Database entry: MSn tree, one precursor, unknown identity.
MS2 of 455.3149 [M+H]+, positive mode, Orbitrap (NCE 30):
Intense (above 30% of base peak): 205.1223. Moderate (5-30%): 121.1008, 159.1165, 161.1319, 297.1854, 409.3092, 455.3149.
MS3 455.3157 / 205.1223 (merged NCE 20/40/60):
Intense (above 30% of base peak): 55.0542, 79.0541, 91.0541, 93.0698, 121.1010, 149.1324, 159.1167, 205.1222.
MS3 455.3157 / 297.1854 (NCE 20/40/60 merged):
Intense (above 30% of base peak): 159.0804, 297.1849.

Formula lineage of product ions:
C29H43O4+, minus C16H26O2 gives C13H17O2+
C29H43O4+, minus C9H18O2 gives C20H25O2+
Which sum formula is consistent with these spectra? C29H42O4
Biosynthetic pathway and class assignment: Terpenoids > Steroids > Ergostane steroids
Tentative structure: CC1C(=O)CCC2(C)C3=C(CCC12)C1CCC(C(C)CCC(=C)C(C)C(=O)O)C1(C)CC3=O
Chemical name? Antcin A
Occurrence, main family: Polyporaceae
